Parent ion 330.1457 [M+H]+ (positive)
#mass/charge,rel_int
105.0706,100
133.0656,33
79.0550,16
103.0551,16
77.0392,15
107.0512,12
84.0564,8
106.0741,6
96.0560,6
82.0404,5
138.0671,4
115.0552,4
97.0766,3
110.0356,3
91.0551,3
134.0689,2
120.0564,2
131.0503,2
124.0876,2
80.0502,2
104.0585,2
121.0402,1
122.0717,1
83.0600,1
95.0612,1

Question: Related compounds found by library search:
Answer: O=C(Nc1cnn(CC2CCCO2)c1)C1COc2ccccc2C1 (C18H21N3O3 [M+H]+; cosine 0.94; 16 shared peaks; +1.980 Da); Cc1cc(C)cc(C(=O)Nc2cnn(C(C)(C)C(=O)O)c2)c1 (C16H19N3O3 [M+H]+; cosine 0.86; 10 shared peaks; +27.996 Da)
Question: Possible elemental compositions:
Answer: C17H19N3O4 (+2.6 ppm), C11H21F2N3O6 (-4.3 ppm), C12H28ClN3OS2 (+6.7 ppm), C18H20FN3S (+6.8 ppm), C10H24FN5O2S2 (+8.7 ppm); 47 CHNOPSFCl formulas within 10 ppm
Question: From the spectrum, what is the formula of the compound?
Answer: C17H19N3O4
Question: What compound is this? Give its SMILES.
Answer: CC(C)(C(=O)O)n1cc(NC(=O)C2COc3ccccc3C2)cn1
Question: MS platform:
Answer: Bruker timsTOF Pro 2
Question: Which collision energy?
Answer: 60 eV
Question: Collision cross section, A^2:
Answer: 181.7
